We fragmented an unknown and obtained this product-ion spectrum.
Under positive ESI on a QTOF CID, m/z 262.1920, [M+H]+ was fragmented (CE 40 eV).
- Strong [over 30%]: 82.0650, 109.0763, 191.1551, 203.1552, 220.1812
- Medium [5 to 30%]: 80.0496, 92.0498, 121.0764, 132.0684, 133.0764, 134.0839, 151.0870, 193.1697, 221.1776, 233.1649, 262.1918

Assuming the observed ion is [M+H]+, M is 262.1920 - 1.0073 = 261.1847 Da.
5 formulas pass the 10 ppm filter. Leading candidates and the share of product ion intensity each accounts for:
C12H24FN3O2 -2.0 ppm, 43%
C15H23N3O +2.3 ppm, 100%
C13H28NO2P -4.0 ppm, 35%
C14H28ClNO -4.7 ppm, 19%
C8H20FN9 +8.2 ppm, 91%
Consensus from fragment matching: C15H23N3O (+2.3 ppm error, RDBE 6).
Peak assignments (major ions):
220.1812 C13H22N3+, loss of ketene (C2H2O)
203.1552 C13H19N2+, loss of C2H5NO
193.1697 C12H21N2+, loss of C3H3NO
191.1551 C12H19N2+, loss of C3H5NO
134.0839 C8H10N2+, loss of C7H14NO
82.0650 C5H8N+, loss of C10H16N2O
80.0496 C5H6N+, loss of C10H18N2O
The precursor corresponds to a C15H23N3O species with structure CC(=O)N1CCc2nc(CCC(C)(C)C)ncc2C1.
